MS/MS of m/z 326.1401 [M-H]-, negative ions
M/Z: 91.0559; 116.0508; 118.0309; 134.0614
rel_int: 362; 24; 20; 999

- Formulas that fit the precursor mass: C19H21NO4 (+1.0 ppm), C12H21N7O2S (-1.1 ppm), C11H25N3O6S (+3.0 ppm), C12H26NO7P (+8.2 ppm), C7H18F5N7O2 (+9.7 ppm); 40 CHNOPSFCl formulas within 10 ppm
- Molecular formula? C19H21NO4
- Can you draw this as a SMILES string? COc1cccc(C(C)(CC(=O)O)NC(=O)c2cccc(C)c2)c1
- Instrument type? Bruker timsTOF Pro 2
- Collision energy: 60 eV
- CCS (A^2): 184.2
